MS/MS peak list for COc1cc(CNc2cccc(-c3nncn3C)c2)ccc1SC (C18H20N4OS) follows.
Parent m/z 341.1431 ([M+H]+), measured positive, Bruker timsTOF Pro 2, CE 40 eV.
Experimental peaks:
167.0535/100(C9H11OS+) 174.0908/46 293.1401/27(C17H17N4O+) 187.0984/21(C10H11N4+) 188.1055/15 153.0373/13(C8H9OS+) 152.0298/11 147.0799/10 341.1438/6(C18H21N4OS+)
